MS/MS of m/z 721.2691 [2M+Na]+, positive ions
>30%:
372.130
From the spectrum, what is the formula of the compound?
C18H18F3N3O
Instrument:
Bruker timsTOF Pro 2
Energy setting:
40 eV
CCS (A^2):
260.4
